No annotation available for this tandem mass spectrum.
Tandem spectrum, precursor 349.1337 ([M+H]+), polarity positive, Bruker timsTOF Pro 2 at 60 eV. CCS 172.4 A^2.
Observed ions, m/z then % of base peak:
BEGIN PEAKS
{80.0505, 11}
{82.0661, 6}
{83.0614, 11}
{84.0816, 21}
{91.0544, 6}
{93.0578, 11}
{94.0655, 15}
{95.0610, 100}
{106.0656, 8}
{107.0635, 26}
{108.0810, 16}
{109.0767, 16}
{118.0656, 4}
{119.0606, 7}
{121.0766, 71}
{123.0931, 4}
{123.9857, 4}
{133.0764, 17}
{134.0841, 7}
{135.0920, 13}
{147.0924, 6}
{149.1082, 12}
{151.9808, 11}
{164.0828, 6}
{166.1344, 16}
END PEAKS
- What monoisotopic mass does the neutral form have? 348.1256
- Annotated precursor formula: C16H21N4O3S+
- Give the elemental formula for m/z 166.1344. C9H16N3+
- Fragment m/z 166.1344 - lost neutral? C7H5NO3S
- Identify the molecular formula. C16H20N4O3S
- What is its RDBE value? 9
- What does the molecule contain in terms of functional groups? ester; methoxy; urea; piperidine; thiophene; pyrazole
- Predicted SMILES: COC(=O)c1csc(NC(=O)N2CCC(c3ccnn3C)CC2)c1
